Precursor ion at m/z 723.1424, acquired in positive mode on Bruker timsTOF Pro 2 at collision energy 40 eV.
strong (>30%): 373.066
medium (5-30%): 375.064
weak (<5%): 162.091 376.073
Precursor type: [2M+Na]+. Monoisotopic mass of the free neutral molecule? 350.0759. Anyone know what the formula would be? C16H18N2O3S2. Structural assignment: O=C(O)CCC1CCCCN1C(=O)c1cnc(-c2cccs2)s1.
